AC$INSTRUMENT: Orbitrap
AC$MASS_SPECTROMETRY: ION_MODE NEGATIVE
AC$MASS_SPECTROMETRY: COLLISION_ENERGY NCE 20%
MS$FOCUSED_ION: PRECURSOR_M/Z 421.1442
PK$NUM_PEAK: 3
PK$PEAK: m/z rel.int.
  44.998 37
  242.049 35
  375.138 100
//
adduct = [M+HCOO]-
candidate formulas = C9H20ClF3N10O (-0.6 ppm), C19H24N2O4S (+0.8 ppm), C11H24Cl2F2N8 (-2.4 ppm); 56 CHNOPSFCl formulas within 5 ppm
formula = C19H24N2O4S
fragments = 375.138 C19H23N2O4S-; 242.049 C10H12NO4S-
neutral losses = CH2O2 (formic acid from the adduct) to 375.138
smiles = O=C(NCC(=O)N1CCCc2ccccc21)C1CC12CCS(=O)(=O)CC2
